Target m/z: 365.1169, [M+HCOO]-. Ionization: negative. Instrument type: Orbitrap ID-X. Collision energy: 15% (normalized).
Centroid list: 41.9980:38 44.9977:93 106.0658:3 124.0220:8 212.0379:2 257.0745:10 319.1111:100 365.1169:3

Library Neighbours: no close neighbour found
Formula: C16H20N2O3S
Fragments: 319.1111 C16H19N2O3S-; 257.0745 C14H13N2OS-; 124.0220 C6H6NS-; 106.0658 C7H8N-; 41.9980 CNO-
Diagnostic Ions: 41.9980 = cyanate
Smiles: C(=O)(NCC(OCCO)c1cccs1)Nc1ccccc1C
